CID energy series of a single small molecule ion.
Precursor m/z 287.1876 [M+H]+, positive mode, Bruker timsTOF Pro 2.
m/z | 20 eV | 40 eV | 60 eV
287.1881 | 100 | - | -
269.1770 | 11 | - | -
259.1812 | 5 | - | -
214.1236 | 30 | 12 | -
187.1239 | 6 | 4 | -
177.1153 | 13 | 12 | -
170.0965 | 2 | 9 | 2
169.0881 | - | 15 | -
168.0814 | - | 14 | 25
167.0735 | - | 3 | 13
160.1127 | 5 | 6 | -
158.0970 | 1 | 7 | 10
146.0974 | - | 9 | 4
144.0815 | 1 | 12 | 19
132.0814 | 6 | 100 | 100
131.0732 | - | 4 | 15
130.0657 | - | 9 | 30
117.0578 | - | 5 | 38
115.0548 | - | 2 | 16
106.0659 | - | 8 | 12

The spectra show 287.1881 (C16H23N4O+) as the strongest signal at low energy, with 132.0814 (C9H10N+) taking its place at high energy.
Formula: C16H22N4O
Smiles: CCn1cc(CN2CCC(CCO)c3ccccc32)nn1
